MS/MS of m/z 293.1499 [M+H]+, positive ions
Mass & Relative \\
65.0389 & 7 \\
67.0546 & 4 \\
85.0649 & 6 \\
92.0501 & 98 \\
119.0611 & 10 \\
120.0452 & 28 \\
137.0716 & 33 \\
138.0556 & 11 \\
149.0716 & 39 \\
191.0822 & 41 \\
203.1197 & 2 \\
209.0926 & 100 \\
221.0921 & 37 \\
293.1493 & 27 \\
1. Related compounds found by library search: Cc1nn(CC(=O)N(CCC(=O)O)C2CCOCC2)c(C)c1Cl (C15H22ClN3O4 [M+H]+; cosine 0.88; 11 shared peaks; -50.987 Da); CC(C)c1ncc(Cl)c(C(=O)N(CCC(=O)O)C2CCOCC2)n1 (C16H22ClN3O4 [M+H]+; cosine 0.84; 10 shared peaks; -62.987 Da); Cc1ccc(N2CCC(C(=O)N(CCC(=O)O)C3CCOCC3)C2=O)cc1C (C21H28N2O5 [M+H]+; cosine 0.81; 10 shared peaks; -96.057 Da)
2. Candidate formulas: C15H20N2O4 (+1.1 ppm), C12H21FN2O5 (-2.8 ppm), C10H21ClN6O2 (+4.0 ppm), C15H23ClF2O (+7.1 ppm), C15H21ClN4 (-9.8 ppm); 23 CHNOPSFCl formulas within 10 ppm
3. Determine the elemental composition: C15H20N2O4
4. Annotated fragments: 221.0921 C11H13N2O3+, 209.0926 C10H13N2O3+, 191.0822 C10H11N2O2+, 149.0716 C8H9N2O+, 92.0501 C6H6N+
5. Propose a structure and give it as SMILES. Cc1cccc(C(=O)N(CCC(=O)O)C2CCOCC2)n1
6. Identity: 3-[1-(6-methylpyridin-2-yl)-N-(oxan-4-yl)formamido]propanoic acid
7. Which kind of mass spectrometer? Bruker timsTOF Pro 2
8. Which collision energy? 20/40/60 eV combined
9. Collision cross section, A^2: 165.8
